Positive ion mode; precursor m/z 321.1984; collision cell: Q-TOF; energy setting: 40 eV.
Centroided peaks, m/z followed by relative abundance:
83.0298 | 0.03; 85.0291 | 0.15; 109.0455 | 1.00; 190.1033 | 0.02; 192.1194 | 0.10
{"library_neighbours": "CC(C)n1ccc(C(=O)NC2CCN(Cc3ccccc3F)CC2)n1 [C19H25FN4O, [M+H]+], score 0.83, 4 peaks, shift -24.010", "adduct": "[M+H]+", "formula": "C18H25FN2O2", "smiles": "CCOC1CC1C(=O)NC1CCN(Cc2ccc(F)cc2)CC1"}
